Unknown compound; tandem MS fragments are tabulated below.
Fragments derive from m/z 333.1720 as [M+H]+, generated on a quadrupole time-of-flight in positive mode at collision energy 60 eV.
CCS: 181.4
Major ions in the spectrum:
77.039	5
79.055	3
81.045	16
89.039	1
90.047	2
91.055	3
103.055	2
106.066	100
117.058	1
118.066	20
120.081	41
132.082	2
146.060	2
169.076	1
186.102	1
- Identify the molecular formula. C20H20N4O
- Identify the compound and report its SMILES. O=C(Cc1ccc(NCc2ncc[nH]2)cc1)N1CCc2ccccc21
